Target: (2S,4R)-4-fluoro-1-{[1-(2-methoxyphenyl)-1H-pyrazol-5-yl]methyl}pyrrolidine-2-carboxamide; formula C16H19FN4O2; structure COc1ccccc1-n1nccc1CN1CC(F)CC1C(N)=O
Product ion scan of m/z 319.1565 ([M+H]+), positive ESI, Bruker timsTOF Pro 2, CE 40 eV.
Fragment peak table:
117.0584:65 118.0652:70 120.0448:82 132.0808:115 133.0540:79 142.0659:72 146.0606:125 159.0923:304 160.0787:208 170.0638:127 172.0639:80 187.0875:999
Collision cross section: 167.4
